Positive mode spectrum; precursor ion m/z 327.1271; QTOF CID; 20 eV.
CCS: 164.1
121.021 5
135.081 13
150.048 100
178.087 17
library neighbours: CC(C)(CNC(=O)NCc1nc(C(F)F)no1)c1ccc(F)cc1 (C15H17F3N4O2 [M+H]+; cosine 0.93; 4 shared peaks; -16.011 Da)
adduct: [M+H]+
candidate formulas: C17H24ClO2P (-1.3 ppm), C14H16F2N4O3 (+2.4 ppm), C12H16ClFN8 (+8.5 ppm), C12H24FN2O3PS (-9.5 ppm); 52 CHNOPSFCl formulas within 10 ppm
formula: C14H16F2N4O3
smiles: COc1cccc(CCNC(=O)NCc2nc(C(F)F)no2)c1
name: 3-{[3-(difluoromethyl)-1,2,4-oxadiazol-5-yl]methyl}-1-[2-(3-methoxyphenyl)ethyl]urea
